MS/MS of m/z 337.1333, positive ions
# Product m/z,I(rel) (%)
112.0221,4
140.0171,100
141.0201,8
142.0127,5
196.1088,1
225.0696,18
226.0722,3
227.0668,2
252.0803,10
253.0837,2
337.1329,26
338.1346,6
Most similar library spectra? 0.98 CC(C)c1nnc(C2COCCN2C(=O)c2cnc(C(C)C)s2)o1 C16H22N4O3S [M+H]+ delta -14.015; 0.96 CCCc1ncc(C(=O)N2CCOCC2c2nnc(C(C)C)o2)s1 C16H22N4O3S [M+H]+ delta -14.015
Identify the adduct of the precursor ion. [M+H]+
Which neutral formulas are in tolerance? C15H20N4O3S (+1.2 ppm), C20H17FN2O2 (-4.1 ppm), C17H18F2N2O3 (-7.5 ppm); 64 CHNOPSFCl formulas within 10 ppm
From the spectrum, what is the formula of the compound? C15H20N4O3S
PRECURSOR_FORMULA: C15H21N4O3S+
Canonical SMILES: CCc1ncc(C(=O)N2CCOCC2c2nnc(C(C)C)o2)s1
Instrument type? Bruker timsTOF Pro 2
CE: 20 eV
CCS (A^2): 185.9
